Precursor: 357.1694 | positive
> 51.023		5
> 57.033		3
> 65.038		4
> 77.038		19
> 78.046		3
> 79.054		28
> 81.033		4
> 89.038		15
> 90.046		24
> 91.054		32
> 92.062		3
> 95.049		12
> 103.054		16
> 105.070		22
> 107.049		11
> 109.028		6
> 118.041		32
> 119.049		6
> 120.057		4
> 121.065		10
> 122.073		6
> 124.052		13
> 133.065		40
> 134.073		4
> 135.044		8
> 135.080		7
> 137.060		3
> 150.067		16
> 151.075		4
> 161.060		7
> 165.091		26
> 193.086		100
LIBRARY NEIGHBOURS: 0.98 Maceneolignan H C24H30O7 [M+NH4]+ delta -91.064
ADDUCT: [M+H-H2O]+
FORMULA: C21H26O6
RDBE: 9
NP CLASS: Shikimates and Phenylpropanoids > Lignans
SMILES: C=CCc1cc(OC)c(OC(C)C(O)c2ccc(O)c(OC)c2)c(OC)c1
NAME: Myrislignan
INSTRUMENT: Orbitrap ID-X, MSn scans merged into one pseudo-MS2
COLLISION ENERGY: merged NCE 15/20/40/60
